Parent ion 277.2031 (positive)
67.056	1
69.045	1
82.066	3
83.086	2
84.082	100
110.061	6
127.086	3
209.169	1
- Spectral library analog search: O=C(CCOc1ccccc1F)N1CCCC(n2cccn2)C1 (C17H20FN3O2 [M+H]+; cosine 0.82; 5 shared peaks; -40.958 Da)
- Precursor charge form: [M+H]+
- Neutral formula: C15H24N4O
- Which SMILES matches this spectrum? N1(C(=O)NC2CCCCC2)CCC(n2ccnc2)CC1
- Putative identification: N-cyclohexyl-4-(1H-imidazol-1-yl)piperidine-1-carboxamide
- Instrument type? Bruker timsTOF Pro 2
- Collision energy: 40 eV
- Collision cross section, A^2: 174.2
